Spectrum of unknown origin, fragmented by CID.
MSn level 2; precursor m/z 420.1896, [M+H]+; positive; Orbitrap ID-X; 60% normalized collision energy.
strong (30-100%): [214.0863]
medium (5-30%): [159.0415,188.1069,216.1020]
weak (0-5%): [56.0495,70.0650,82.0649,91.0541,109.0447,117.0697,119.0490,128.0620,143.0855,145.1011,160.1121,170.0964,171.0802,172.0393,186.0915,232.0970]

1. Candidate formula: C22H24F3N3O2
2. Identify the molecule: N-METHYL-3-[3-({[4-(TRIFLUOROMETHYL)PHENYL]METHYL}CARBAMOYL)PHENYL]PIPERIDINE-1-CARBOXAMIDE
3. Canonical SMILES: c1ccc(C2CCCN(C(=O)NC)C2)cc1C(=O)NCc1ccc(C(F)(F)F)cc1
